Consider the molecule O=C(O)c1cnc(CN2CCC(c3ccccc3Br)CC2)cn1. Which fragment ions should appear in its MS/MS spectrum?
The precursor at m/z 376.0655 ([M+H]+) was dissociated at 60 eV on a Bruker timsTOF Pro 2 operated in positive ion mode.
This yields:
low abundance (up to 5%): 93.0457 105.0666 132.0817 134.0939 160.1150 193.9694 195.0932 223.0100
less abundant (5 to 30%): 70.0665 102.0482 115.0548 122.0707 127.0543 128.0626 168.9660 180.9639
abundant (over 30%): 129.0709 130.0791 252.0387
Collision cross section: 186.7
